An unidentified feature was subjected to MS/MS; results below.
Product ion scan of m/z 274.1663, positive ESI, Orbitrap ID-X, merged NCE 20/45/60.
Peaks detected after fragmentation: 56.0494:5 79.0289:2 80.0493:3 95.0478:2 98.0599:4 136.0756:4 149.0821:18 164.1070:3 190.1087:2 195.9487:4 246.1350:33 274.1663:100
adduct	[M+H]+
neutral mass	273.1590
precursor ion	C14H20N5O+
fragments	246.1350 C12H16N5O+, 149.0821 C7H9N4+, 56.0494 C3H6N+
neutral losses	C2H4 (ethylene) to 246.1350
formula	C14H19N5O
rdbe	8
groups	aniline nitrogen; morpholine
smiles	CCc1nnc2ccc(N3CCOC4(CCC4)C3)nn12
